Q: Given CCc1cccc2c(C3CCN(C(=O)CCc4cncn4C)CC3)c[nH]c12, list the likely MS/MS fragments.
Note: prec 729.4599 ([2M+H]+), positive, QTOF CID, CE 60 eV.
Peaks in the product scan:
[365.2348, 100] [281.0930, 15]
